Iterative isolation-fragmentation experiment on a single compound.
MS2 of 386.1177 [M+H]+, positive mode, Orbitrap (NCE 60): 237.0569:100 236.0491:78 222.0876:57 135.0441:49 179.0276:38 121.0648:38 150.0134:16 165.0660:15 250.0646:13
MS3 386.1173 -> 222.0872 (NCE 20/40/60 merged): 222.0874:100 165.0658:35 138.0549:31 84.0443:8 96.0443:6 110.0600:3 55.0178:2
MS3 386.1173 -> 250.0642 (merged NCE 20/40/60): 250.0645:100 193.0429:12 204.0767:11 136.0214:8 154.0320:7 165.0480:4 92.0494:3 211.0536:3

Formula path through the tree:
C19H20N3O4S+ -(C8H8O2)-> C11H12N3O2S+
FORMULA: C19H19N3O4S
SMILES: COc1ccc(C(=O)CSc2c(C)cnc3c2c(=O)n(C)c(=O)n3C)cc1
